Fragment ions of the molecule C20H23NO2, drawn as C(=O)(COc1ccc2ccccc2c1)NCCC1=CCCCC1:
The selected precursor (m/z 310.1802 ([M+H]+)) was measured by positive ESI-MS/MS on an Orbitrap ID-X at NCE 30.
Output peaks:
MZ:42.0338 | height:11 | label:C2H4N+ / MZ:67.0540 | height:52 | label:C5H7+ / MZ:109.1010 | height:79 | label:C8H13+ / MZ:126.1275 | height:3 | label:C8H16N+ / MZ:129.0699 | height:3 | label:C10H9+ / MZ:131.0853 | height:5 | label:C10H11+ / MZ:135.0801 | height:6 | label:C9H11O+ / MZ:145.0646 | height:46 | label:C10H9O+ / MZ:157.0646 | height:96 | label:C11H9O+ / MZ:185.0596 | height:100 | label:C12H9O2+ / MZ:202.0862 | height:49 | label:C12H12NO2+ / MZ:214.0862 | height:16 | label:C13H12NO2+ / MZ:310.1801 | height:25 | label:C20H24NO2+
